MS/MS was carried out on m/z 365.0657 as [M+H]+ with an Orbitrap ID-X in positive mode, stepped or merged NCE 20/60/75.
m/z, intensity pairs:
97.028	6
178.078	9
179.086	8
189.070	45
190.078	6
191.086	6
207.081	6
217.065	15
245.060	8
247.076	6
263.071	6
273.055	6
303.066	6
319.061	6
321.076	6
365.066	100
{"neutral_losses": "CO2 (carbon dioxide) to 321.076, CH2O2 (formic acid (or H2O + CO)) to 319.061", "formula": "C20H12O7", "class": "Organoheterocyclic compounds > Benzopyrans > 1-benzopyrans", "smiles": "O=C1OC2(c3ccccc31)c1ccc(O)c(O)c1Oc1c2ccc(O)c1O", "name": "Gallein"}
